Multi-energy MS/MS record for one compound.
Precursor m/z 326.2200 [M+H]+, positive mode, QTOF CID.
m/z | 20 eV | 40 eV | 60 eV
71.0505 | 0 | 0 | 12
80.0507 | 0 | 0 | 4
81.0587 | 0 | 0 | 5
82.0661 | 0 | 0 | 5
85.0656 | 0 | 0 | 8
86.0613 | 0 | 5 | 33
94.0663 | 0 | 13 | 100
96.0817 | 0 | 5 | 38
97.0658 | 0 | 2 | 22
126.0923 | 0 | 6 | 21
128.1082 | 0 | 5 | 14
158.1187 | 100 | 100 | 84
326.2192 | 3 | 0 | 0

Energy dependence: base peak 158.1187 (C8H16NO2+) at low CE -> 94.0663 (C6H8N+) at high CE.
What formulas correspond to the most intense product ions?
158.1187 C8H16NO2+, 128.1082 C7H14NO+, 126.0923 C7H12NO+, 97.0658 C6H9O+, 96.0817 C6H10N+, 94.0663 C6H8N+, 86.0613 C4H8NO+, 71.0505 C4H7O+
Formula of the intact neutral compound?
C15H27N5O3
Structure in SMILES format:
COCC1CC(OC)CN1Cc1nnnn1CC1CCOCC1
